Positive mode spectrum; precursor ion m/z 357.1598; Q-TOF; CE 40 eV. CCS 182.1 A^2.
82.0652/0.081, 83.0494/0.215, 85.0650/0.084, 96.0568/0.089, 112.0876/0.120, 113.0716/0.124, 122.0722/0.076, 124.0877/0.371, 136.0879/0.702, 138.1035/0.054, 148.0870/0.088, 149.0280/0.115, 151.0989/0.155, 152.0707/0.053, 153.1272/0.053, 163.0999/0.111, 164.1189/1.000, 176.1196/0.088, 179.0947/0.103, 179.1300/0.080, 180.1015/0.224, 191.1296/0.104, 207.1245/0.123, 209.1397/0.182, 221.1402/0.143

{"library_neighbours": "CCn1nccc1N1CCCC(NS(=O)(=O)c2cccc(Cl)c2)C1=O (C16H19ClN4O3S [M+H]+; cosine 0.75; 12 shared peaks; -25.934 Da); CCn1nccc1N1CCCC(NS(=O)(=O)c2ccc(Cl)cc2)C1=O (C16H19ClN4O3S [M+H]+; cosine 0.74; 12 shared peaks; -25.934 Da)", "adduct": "[M+H]+", "formula": "C15H24N4O4S", "fragments": "209.1397 C10H17N4O+, 207.1245 C10H15N4O+, 164.1189 C9H14N3+, 151.0989 C7H11N4+, 136.0879 C7H10N3+, 124.0877 C6H10N3+, 113.0716 C5H9N2O+, 83.0494 C5H7O+", "smiles": "CCn1nccc1N1CCCC(NS(=O)(=O)CC2CCOC2)C1=O"}
